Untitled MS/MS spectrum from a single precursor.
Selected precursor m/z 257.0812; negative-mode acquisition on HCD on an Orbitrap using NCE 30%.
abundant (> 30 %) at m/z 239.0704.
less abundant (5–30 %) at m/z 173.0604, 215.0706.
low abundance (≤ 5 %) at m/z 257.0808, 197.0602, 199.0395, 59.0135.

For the [M-H]- case the neutral comes to 257.0812 + 1.0073 = 258.0885 Da.
Against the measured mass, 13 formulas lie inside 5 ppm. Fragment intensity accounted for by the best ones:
C10H15ClN4O2 +0.5 ppm, 100%
C9H15N4O3P +1.2 ppm, 100%
C15H14O4 -2.8 ppm, 100%
C6H16FN4O4P -3.3 ppm, 100%
C7H16ClFN4O3 -4.0 ppm, 100%
Fragment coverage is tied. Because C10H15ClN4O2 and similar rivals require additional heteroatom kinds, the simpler C15H14O4 is chosen (-2.8 ppm; RDBE 9).
Fragment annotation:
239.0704 C15H11O3-, loss of water (H2O)
215.0706 C13H11O3-, loss of C2H2O
197.0602 C13H9O2-, loss of C2H4O2
173.0604 C11H9O2-, loss of C4H4O2
Possible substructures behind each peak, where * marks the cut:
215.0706 *c1c(O)cc2cccc3c2c1CC(C)(O)O3
Everything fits Beijinchrome D, C15H14O4, SMILES O=C(C)c1c(O)cc2cccc3c2c1CC(C)(O)O3.
Any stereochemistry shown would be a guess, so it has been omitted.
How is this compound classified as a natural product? Polyketides; Naphthalenes
Which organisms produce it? Nocardia beijingensis
